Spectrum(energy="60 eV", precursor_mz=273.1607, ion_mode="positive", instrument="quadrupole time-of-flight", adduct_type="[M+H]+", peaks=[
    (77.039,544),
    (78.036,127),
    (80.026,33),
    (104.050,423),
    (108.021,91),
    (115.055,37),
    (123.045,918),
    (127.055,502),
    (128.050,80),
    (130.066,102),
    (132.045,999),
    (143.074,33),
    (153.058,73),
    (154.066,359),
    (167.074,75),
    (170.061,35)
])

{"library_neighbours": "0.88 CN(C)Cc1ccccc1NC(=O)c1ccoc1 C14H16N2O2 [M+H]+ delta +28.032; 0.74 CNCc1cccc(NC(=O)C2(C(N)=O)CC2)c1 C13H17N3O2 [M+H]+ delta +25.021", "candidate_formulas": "C8H22ClFN6O (+2.4 ppm), C15H25ClO2 (-3.2 ppm), C16H20N2O2 (+3.5 ppm), C13H24ClF3 (+5.7 ppm), C11H21ClN6 (+6.6 ppm); 15 CHNOPSFCl formulas within 10 ppm", "formula": "C16H20N2O2", "fragments": "132.045 C8H6NO+, 123.045 C7H7O2+, 77.039 C6H5+", "rdbe": "8", "smiles": "CCNCc1ccccc1NC(=O)c1ccc(CC)o1"}
